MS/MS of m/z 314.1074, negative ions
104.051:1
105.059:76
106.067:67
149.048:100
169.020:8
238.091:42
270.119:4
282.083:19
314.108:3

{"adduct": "[M-H]-", "formula": "C14H21NO5S", "smiles": "COC(CS(=O)(=O)Nc1ccc(C(=O)O)c(C)c1)C(C)C", "name": "4-(2-methoxy-3-methylbutanesulfonamido)-2-methylbenzoic acid", "instrument": "Bruker timsTOF Pro 2", "collision_energy": "40 eV", "ccs": "173.3"}
